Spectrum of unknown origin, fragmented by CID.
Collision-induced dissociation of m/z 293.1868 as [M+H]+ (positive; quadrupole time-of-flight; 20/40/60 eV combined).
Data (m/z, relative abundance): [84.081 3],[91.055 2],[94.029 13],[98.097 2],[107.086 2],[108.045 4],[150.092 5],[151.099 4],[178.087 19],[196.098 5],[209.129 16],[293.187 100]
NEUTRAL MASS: 292.1787
FORMULA: C16H24N2O3
GROUPS: amide; phenol; pyridine
SMILES: CC(C)Cc1cc(C(=O)N(C)CC2CCCO2)cc(O)n1
